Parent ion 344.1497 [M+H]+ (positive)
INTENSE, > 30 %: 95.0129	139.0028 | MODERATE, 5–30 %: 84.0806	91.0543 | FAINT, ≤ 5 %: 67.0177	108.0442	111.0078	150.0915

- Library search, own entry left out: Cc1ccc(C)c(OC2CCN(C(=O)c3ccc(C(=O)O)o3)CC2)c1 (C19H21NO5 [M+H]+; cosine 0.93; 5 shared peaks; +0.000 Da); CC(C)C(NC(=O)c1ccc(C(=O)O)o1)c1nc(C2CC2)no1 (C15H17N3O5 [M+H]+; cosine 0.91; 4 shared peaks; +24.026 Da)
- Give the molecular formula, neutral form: C19H21NO5
- Precursor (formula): C19H22NO5+
- Hallmark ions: 84.0806 = tetrahydropyridinium (piperidine type)
- Functional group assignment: carboxylic acid; amide; benzene ring; piperidine; furan
- Please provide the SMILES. Cc1cccc(C)c1OC1CCN(C(=O)c2ccc(C(=O)O)o2)CC1
- Instrument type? Bruker timsTOF Pro 2
- CE: 60 eV
- CCS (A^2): 186.9
